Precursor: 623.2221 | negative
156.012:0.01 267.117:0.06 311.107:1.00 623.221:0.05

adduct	[2M-H]-
formula	C14H20N2O4S
precursor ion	C28H39N4O8S2-
fragments	311.107 C14H19N2O4S-; 267.117 C13H19N2O2S-
smiles	NS(=O)(=O)c1ccc(N2CCCCCCC2)c(C(=O)O)c1
instrument	Bruker timsTOF Pro 2
collision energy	20 eV
ccs	233.0
